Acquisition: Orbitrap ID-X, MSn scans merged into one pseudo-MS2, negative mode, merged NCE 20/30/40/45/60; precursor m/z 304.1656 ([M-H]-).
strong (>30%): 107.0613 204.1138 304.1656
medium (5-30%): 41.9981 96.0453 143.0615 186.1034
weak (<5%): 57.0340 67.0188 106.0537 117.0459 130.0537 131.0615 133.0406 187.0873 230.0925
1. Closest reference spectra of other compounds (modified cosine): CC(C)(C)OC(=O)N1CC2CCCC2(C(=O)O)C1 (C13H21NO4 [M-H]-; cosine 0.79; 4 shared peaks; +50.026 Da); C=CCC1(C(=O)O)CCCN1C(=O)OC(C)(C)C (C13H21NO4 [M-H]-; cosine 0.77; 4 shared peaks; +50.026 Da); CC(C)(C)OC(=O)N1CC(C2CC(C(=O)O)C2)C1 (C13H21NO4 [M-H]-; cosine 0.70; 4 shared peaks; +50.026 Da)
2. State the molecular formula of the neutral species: C16H23N3O3
3. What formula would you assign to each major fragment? 204.1138 C11H14N3O-; 187.0873 C11H11N2O-; 186.1034 C11H12N3-; 143.0615 C9H7N2-; 130.0537 C8H6N2-; 107.0613 C6H7N2-; 96.0453 C5H6NO-; 41.9981 CNO-
4. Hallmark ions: 41.9981 = cyanate
5. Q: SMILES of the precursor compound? CC(C)(C)OC(=O)N1CCC(C(=O)Nc2ccccc2N)C1
